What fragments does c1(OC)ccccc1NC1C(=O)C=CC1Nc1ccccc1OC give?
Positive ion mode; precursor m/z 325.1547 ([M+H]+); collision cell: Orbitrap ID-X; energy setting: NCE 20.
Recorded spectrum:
strong (>30%): 134.060 [C8H8NO+] 174.091 [C11H12NO+] 202.086 [C12H12NO2+] 307.144 [C19H19N2O2+] 325.154 [C19H21N2O3+]
medium (5-30%): 124.076 [C7H10NO+] 136.076 [C8H10NO+] 162.091 [C10H12NO+]
